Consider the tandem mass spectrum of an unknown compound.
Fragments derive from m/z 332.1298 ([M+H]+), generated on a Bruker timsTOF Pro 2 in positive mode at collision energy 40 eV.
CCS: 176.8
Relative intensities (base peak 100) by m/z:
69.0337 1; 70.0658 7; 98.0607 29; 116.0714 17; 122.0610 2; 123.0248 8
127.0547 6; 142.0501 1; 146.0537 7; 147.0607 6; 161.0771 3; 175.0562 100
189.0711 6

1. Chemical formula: C18H18FNO4
2. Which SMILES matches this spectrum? O=C(O)C1CCN(C(=O)CCc2ccc(-c3ccccc3F)o2)C1
